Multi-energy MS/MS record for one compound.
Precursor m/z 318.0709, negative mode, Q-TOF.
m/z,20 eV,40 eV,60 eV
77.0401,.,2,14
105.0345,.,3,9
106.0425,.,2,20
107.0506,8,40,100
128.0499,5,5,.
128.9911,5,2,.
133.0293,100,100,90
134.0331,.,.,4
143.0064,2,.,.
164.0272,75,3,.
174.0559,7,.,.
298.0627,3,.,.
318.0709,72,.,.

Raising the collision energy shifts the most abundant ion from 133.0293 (C8H5O2-) to 107.0506 (C7H7O-).
{"adduct": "[M-H]-", "fragments": "164.0272 C9H7ClN-; 133.0293 C8H5O2-; 107.0506 C7H7O-; 77.0401 C6H5-", "formula": "C17H15ClFNO2", "smiles": "O=C(Cc1ccccc1O)NC1CC1c1c(F)cccc1Cl", "name": "N-[(1R,2S)-2-(2-chloro-6-fluorophenyl)cyclopropyl]-2-(2-hydroxyphenyl)acetamide"}
